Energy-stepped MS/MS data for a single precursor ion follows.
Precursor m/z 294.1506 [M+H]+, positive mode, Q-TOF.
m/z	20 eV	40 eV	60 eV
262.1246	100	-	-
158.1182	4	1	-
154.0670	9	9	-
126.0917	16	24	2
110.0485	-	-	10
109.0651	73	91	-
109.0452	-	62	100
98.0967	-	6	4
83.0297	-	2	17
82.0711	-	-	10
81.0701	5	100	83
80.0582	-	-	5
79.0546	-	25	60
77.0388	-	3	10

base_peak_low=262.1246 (C15H17FNO2+); base_peak_high=109.0452 (C7H6F+)
Fragments	262.1246 C15H17FNO2+; 126.0917 C7H12NO+; 109.0651 C7H9O+; 109.0452 C7H6F+; 81.0701 C6H9+; 79.0546 C6H7+; 77.0388 C6H5+
Formula	C16H20FNO3
Name	methyl 2-[2-(2-fluorophenyl)acetamido]cyclohexane-1-carboxylate
Smiles	Fc1ccccc1CC(=O)NC1CCCCC1C(=O)OC
